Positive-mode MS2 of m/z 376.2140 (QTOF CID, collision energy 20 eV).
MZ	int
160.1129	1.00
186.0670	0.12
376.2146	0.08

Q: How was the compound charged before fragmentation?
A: [M+H]+
Q: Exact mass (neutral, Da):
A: 375.2059
Q: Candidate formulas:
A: C22H25N5O (+2.2 ppm), C21H29NO5 (+5.7 ppm), C14H32F2N3O4P (-8.3 ppm), C15H30N5O4P (+8.5 ppm); 43 CHNOPSFCl formulas within 10 ppm
Q: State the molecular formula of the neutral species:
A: C22H25N5O
Q: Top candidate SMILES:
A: Cc1c(C(=O)N(C)Cc2ccccc2N2CCCC2)cnn1-c1ccccn1
